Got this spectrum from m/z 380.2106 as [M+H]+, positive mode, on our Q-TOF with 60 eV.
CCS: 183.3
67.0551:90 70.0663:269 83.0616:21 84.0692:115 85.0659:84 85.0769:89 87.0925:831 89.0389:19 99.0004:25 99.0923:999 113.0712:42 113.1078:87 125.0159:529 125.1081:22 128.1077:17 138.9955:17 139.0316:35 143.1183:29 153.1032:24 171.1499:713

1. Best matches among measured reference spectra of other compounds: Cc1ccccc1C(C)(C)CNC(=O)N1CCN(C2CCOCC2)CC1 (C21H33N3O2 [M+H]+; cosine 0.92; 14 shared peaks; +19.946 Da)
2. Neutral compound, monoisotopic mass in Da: 379.2027
3. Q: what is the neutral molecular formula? C20H30ClN3O2
4. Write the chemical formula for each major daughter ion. 171.1499 C9H19N2O+; 99.0923 C5H11N2+; 87.0925 C4H11N2+
5. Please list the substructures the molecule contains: tertiary amine; urea; benzene ring; piperazine; aryl chloride
6. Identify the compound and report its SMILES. CC(C)(CNC(=O)N1CCN(C2CCOCC2)CC1)c1ccc(Cl)cc1
